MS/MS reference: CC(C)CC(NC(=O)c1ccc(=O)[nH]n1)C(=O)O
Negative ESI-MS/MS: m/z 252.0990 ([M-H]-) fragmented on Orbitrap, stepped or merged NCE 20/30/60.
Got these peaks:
+++ (>30%) | 165.103 41.998 125.035 124.027 252.098
++ (5-30%) | 191.082 208.108 151.038
